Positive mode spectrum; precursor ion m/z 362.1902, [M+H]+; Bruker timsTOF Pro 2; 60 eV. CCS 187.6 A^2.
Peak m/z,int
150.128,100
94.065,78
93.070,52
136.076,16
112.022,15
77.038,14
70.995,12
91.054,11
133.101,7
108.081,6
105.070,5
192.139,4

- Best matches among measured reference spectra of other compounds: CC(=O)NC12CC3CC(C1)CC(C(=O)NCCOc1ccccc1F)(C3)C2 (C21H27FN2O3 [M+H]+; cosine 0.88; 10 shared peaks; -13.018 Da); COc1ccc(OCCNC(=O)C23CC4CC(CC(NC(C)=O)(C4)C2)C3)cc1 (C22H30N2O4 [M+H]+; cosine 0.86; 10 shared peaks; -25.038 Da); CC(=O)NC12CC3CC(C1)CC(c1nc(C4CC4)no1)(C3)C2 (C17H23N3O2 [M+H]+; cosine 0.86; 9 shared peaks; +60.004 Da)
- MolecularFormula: C19H27N3O2S
- For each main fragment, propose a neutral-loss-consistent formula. 150.128 C10H16N+, 136.076 C8H10NO+, 133.101 C10H13+, 112.022 C5H6NS+, 108.081 C7H10N+
- Which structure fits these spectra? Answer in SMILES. C1C2CC3(NC(C)=O)CC1CC(C(=O)N(C)Cc1csc(C)n1)(C2)C3
